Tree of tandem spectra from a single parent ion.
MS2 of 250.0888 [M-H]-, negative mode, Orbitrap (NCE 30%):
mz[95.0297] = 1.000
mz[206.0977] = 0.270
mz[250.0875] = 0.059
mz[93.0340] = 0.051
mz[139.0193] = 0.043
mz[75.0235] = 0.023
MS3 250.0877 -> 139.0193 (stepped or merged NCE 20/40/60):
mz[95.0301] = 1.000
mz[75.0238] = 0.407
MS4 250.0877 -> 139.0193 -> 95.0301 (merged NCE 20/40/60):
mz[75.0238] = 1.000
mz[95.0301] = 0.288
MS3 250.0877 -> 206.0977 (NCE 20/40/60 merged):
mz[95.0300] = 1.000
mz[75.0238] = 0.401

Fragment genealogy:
C13H13FNO3- -(CO2)-> C12H13FNO-
{"formula": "C13H14FNO3", "smiles": "O=C(O)C1CCCN(C(=O)c2ccccc2F)C1"}
